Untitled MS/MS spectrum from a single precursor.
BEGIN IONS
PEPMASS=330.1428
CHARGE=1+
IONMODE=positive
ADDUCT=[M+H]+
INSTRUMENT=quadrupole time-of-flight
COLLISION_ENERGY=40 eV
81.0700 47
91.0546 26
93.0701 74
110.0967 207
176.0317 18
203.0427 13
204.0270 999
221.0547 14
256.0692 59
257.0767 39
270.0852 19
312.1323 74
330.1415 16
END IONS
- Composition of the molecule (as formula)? C15H18F3N3O2
- Give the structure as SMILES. NC12CCCC1CN(C(=O)c1cccn(CC(F)(F)F)c1=O)C2
